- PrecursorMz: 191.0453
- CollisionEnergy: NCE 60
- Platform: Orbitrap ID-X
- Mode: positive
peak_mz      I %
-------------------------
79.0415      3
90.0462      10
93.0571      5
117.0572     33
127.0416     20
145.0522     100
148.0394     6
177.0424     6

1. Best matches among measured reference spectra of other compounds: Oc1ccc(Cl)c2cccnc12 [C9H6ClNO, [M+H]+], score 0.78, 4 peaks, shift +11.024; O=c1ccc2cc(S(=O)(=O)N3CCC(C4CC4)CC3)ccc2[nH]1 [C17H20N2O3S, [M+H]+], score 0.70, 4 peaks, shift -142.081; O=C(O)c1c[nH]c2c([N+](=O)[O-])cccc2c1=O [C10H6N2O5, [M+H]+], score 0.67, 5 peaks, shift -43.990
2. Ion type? [M+H]+
3. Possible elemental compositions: C9H6N2O3 (+1.0 ppm), C7H8F2N2S (+2.1 ppm), C4H9F3N2OS (-3.9 ppm), C6H10ClF3O (+4.2 ppm)
4. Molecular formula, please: C9H6N2O3
5. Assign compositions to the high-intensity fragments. 145.0522 C9H7NO+; 127.0416 C9H5N+; 117.0572 C8H7N+
6. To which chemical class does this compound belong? Quinolines and derivatives / Nitroquinolines and derivatives
7. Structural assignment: O=[N+]([O-])c1ccc(O)c2ncccc12
8. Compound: Nitroxoline
